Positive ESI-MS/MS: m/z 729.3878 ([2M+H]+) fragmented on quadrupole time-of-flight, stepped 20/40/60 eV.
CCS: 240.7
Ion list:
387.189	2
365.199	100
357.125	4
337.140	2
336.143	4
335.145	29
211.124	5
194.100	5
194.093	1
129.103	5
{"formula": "C21H24N4O2", "precursor_ion": "C42H49N8O4+", "fragments": "365.199 C21H25N4O2+; 211.124 C14H15N2+; 129.103 C6H13N2O+", "smiles": "c1ccc2c(c1)c1ccccc1n2CCNC(=O)NC1CCC(=O)N(C)C1", "name": "3-[2-(9H-carbazol-9-yl)ethyl]-1-(1-methyl-6-oxopiperidin-3-yl)urea"}
